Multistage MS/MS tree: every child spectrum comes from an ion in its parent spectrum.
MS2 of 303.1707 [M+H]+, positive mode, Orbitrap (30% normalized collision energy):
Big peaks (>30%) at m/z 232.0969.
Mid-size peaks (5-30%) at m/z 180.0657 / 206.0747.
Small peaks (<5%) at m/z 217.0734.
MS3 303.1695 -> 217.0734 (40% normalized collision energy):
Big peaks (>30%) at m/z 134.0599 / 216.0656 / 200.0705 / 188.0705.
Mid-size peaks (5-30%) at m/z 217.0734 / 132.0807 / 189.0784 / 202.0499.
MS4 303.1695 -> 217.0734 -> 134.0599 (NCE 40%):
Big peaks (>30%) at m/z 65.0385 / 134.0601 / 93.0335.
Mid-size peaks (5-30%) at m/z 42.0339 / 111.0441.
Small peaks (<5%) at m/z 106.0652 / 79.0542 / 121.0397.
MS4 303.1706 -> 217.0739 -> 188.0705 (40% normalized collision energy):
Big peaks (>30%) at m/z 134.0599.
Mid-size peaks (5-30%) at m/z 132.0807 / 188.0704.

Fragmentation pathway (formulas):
C17H23N2O3+ -(C5H12N)-> C12H11NO3+ -(CHO)-> C11H10NO2+
FORMULA	C17H22N2O3
SMILES	COc1ccc(OC)c2c(=O)c(CN3CCCC3)c(C)[nH]c12
